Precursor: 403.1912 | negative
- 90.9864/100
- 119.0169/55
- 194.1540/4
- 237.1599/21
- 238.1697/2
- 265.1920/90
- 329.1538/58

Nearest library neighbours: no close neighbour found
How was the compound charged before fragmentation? [M+HCOO]-
Mass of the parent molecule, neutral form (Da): 358.1926
Molecular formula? C17H30N2O4S
Fragment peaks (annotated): 329.1538 C15H25N2O4S-; 265.1920 C15H25N2O2-; 237.1599 C13H21N2O2-; 119.0169 C4H7O2S-; 90.9864 C2H3O2S-
Propose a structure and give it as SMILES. N(CC1CCC(CNC(=O)C2CCCS2(=O)=O)CC1)C(=O)CCC
Putative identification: 1,1-dioxo-N-{[(1r,4r)-4-(butanamidomethyl)cyclohexyl]methyl}-1lambda6-thiolane-2-carboxamide
Instrument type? Bruker timsTOF Pro 2
Which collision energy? 40 eV
CCS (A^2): 200.7
